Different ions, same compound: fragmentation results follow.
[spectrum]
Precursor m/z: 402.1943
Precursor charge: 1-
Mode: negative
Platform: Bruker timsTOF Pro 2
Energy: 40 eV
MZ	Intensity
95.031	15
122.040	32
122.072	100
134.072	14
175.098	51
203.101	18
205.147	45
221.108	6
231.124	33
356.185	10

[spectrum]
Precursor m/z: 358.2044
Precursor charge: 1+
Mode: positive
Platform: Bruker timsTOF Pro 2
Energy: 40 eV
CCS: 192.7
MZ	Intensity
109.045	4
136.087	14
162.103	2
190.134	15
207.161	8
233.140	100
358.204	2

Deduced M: 357.1961 from 402.1943 as [M+HCOO]-, 357.1971 from 358.2044 as [M+H]+.
- Based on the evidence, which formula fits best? C19H24FN5O
- Fragmentation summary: from the [M+HCOO]- precursor, 231.124 C12H15N4O-, 203.101 C12H12FN2-, 175.098 C9H11N4-, 122.072 C6H8N3-, 122.040 C7H5FN-
- Structural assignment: Cc1cc(N2CCC(NC(=O)NCc3ccc(F)cc3)CC2)nc(C)n1
- Identified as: 3-[1-(2,6-dimethylpyrimidin-4-yl)piperidin-4-yl]-1-[(4-fluorophenyl)methyl]urea
